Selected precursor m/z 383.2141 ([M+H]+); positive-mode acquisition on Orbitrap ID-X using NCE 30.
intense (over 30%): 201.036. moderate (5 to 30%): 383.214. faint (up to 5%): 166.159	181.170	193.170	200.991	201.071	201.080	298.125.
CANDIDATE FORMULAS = C20H28F2N2O3 (+0.1 ppm), C17H33Cl2FN4 (+0.5 ppm), C15H34N4O3S2 (-1.1 ppm), C13H28F2N8OS (-1.7 ppm), C19H33ClF2O3 (-4.7 ppm); 27 CHNOPSFCl formulas within 5 ppm
FORMULA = C20H28F2N2O3
NEUTRAL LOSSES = C5H11N (piperidine) to 298.125
SMILES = c1c(CNC2CCC(N3CCCCC3)CC2)c(OC(F)F)cc2c1OCO2
